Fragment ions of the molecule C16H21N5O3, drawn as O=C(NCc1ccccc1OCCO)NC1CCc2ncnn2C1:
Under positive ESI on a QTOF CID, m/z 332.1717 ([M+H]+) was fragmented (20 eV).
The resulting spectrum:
(105.071 0.035) C8H9+; (133.066 0.568) C9H9O+; (139.099 0.127) C6H11N4+; (151.076 0.482) C9H11O2+; (165.078 0.095) C7H9N4O+
(168.103 0.051) C9H14NO2+; (182.104 0.038) C7H12N5O+; (194.104 0.026) C8H12N5O+; (332.172 1.000) C16H22N5O3+
Collision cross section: 173.4
